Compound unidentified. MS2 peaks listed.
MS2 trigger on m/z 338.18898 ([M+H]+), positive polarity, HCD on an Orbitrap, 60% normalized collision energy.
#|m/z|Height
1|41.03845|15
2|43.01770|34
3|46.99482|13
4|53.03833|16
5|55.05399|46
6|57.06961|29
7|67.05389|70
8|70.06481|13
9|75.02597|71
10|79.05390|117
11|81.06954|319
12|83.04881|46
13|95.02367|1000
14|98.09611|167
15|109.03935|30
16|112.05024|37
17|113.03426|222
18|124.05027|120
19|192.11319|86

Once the [M+H]+ adduct is accounted for, M = 338.18898 - 1.0073 = 337.1817 Da.
Of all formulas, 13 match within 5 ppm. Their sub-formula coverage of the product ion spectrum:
C14H25F2N3O4 +1.2 ppm, 46%
C17H27N3O2S -2.1 ppm, 97%
C10H24FN9OS +2.5 ppm, 87%
C17H24FN3O3 +4.5 ppm, 93%
No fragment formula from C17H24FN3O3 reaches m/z 75.02597, yet C17H27N3O2S explains it as C3H7S+.
C17H27N3O2S accounts for the largest share of fragment intensity and is selected (-2.1 ppm, RDBE 6).
Breaking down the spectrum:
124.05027 C5H6N3O+, loss of C12H22OS
98.09611 C6H12N+, loss of C11H16N2O2S
95.02367 C4H3N2O+, loss of C13H25NOS
81.06954 C6H9+, loss of C11H19N3O2S
79.05390 C6H7+, loss of C11H21N3O2S
Answer: C17H27N3O2S, CCSC1CCCCN(C(=O)c2ccn(C3CCOCC3)n2)C1
